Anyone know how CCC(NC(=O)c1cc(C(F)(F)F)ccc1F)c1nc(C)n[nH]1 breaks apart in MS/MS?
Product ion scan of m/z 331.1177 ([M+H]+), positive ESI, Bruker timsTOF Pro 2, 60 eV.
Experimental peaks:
124.0873 <100> C6H10N3+
96.0559 <75> C4H6N3+
163.0169 <43> C7H3F4+
191.0117 <32> C8H3F4O+
83.0603 <15>
68.0493 <10> C4H6N+
84.0558 <7> C3H6N3+
98.0717 <5> C4H8N3+
Collision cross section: 175.4
